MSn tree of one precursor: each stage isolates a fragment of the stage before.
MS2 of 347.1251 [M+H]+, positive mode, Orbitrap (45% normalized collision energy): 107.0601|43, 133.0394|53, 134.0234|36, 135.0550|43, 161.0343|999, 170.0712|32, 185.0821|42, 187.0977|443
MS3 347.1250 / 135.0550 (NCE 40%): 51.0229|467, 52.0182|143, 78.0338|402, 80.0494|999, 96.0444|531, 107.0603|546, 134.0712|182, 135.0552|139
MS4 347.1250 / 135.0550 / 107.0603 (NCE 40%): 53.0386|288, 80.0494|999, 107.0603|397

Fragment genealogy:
C18H15N6O2+, minus C11H8N4O gives C7H7N2O+, minus CO gives C6H7N2+
- Assigned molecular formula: C18H14N6O2
- What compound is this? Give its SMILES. O=C(Nc1ccc(Nc2ncccn2)cc1)c1cn[nH]c1-c1ccco1
